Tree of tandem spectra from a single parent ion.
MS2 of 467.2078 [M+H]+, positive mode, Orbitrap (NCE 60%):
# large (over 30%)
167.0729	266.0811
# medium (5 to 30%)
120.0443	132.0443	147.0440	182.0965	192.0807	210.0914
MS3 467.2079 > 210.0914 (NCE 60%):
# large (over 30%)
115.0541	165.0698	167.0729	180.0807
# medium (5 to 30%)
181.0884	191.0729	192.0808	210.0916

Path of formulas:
C28H27N4O3+ -(C14H15N3O2)-> C14H12NO+
Formula: C28H26N4O3
Smiles: O=C(Nc1cccc(C(=O)N2CCC(c3c[nH]c4ncccc34)CC2)c1)C1Cc2ccccc2O1
